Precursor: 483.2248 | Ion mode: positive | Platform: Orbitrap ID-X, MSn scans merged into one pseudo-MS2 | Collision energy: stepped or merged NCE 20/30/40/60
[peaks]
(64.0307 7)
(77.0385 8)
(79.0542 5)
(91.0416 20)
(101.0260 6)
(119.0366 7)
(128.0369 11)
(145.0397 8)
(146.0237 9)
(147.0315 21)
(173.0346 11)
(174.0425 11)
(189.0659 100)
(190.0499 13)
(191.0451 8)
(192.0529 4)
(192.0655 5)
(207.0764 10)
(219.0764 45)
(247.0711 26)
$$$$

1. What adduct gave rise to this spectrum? [M+H]+
2. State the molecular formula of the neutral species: C25H30N4O6
3. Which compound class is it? Carboxylic acids and derivatives / Amino acids, peptides, and analogues
4. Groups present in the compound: amide, phenol, methoxy, benzene ring, pyrimidine
5. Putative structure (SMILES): COc1cc2ncn(CC(=O)NC(C(=O)NCCc3ccc(O)cc3)C(C)C)c(=O)c2cc1OC
